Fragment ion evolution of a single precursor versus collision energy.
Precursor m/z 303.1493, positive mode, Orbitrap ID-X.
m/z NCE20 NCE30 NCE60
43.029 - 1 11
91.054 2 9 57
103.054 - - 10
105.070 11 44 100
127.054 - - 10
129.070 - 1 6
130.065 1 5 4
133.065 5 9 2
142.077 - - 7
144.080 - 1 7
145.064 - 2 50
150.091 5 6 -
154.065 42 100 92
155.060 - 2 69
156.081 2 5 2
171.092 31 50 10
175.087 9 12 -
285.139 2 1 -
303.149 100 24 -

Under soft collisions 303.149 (C20H19N2O+) leads; under hard collisions 105.070 (C8H9+) leads.
Which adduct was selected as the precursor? [M+H]+
Label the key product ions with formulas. 175.087 C10H11N2O+, 171.092 C11H11N2+, 155.060 C10H7N2+, 154.065 C11H8N+, 105.070 C8H9+, 91.054 C7H7+, 43.029 CH3N2+
Provide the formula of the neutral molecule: C20H18N2O
Canonical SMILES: C(CC(=O)NN=Cc1cccc2ccccc12)c1ccccc1
